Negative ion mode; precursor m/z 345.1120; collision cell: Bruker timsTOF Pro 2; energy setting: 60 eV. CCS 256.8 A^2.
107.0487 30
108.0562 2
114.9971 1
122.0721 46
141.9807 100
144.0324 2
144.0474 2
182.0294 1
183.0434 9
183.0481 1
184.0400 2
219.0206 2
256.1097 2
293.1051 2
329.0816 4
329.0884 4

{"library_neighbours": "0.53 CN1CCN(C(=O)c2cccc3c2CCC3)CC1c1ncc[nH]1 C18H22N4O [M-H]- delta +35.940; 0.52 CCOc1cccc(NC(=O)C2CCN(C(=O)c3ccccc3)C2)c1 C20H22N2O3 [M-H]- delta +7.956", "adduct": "[M-H]-", "formula": "C17H19ClN4O2", "groups": "amide; benzene ring; piperidine; pyrazole; aryl chloride", "smiles": "Cn1cc(Cl)c(NC(=O)c2cccc(C(=O)N3CCCCC3)c2)n1"}
